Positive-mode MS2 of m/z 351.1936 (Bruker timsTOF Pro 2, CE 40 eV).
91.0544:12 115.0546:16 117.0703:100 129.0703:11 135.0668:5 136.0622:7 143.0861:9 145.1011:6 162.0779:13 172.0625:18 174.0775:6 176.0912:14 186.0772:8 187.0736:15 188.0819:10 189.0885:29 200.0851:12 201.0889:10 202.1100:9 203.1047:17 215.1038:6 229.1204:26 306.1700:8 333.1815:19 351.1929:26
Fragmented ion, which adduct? [M+H]+. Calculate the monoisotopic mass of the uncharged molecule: 350.1855. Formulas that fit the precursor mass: C18H26F4O2 (-1.6 ppm), C19H22N6O (+2.3 ppm), C17H27N4O2P (-2.4 ppm), C11H26F4N6S (-3.6 ppm), C23H26O3 (-5.3 ppm); 41 CHNOPSFCl formulas within 10 ppm. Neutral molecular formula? C19H22N6O. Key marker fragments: 91.0544 = benzyl/tropylium. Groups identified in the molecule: alcohol, benzene ring, piperidine, pyrazole, pyrimidine. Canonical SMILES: Nc1c(N2CCC(c3ccccc3)C(CO)C2)ncnc1-n1cccn1. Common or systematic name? [(3R,4R)-1-[5-amino-6-(1H-pyrazol-1-yl)pyrimidin-4-yl]-4-phenylpiperidin-3-yl]methanol.
